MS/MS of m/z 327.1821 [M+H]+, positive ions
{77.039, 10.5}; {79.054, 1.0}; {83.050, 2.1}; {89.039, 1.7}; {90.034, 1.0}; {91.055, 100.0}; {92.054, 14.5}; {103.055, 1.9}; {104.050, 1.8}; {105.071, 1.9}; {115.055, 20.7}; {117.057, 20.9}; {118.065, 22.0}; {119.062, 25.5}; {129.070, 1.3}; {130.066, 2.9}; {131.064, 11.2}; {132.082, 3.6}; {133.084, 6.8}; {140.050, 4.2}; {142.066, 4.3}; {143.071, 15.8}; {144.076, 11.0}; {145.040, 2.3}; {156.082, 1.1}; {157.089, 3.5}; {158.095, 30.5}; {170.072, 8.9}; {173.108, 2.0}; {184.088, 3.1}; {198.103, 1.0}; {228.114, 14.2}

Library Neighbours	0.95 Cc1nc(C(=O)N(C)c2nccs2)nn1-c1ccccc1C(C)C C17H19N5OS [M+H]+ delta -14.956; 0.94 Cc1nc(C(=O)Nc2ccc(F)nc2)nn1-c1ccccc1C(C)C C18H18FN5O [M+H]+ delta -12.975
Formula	C18H22N4O2
Fragments	228.114 C13H14N3O+; 91.055 C7H7+; 77.039 C6H5+
Groups	amide; benzene ring
Smiles	Cc1nc(C(=O)NC2C3COCC32)nn1-c1ccccc1C(C)C
Instrument	Bruker timsTOF Pro 2
Collision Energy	60 eV
Ccs	187.3
